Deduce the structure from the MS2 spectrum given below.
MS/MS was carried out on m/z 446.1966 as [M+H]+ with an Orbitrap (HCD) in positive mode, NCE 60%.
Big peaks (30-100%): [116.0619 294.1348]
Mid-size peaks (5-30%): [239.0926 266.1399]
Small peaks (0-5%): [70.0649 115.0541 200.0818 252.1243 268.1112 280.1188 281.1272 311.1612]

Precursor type [M+H]+; M(neutral) = 446.1966 - 1.0073 = 445.1893 Da.
Mass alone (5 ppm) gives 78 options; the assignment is C20H27N7O3S, error -0.6 ppm, RDBE 11.
Breaking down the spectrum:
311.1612 C16H19N6O+, loss of C4H9NO2S
294.1348 C16H16N5O+, loss of C4H12N2O2S
266.1399 C15H16N5+, loss of C5H12N2O3S
252.1243 C14H14N5+, loss of C6H14N2O3S
239.0926 C13H11N4O+, loss of C7H17N3O2S
116.0619 C9H8+, loss of C11H20N7O3S
115.0541 C9H7+, loss of C11H21N7O3S
70.0649 C4H8N+, loss of C16H20N6O3S
Record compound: Cerdulatinib [C20H27N7O3S] CCS(=O)(=O)N1CCN(c2ccc(Nc3ncc(C(N)=O)c(NC4CC4)n3)cc2)CC1
